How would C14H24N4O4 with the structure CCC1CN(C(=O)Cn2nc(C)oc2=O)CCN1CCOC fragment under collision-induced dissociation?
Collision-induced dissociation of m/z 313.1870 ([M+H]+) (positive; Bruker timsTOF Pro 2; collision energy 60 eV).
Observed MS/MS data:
abundant [>30%]:
97.0761, 108.0682, 123.0920, 126.0916, 137.0713
less abundant [5-30%]:
96.0810, 98.0967, 123.0555
CCS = 167.7
